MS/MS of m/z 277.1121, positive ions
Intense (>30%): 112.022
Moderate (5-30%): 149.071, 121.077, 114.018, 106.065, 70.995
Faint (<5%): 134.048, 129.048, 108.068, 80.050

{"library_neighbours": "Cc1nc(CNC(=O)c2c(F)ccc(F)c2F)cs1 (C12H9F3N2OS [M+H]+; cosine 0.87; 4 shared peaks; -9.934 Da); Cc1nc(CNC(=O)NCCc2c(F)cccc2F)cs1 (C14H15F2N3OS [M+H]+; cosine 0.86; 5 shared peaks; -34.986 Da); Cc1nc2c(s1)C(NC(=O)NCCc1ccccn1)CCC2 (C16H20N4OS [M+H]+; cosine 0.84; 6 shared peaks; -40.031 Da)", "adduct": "[M+H]+", "neutral_mass": "276.1045", "formula": "C13H16N4OS", "precursor_ion": "C13H17N4OS+", "fragments": "149.071 C8H9N2O+, 112.022 C5H6NS+, 106.065 C7H8N+", "smiles": "CC(NC(=O)NCc1csc(C)n1)c1ccncc1", "instrument": "Bruker timsTOF Pro 2", "collision_energy": "40 eV", "ccs": "162.2"}
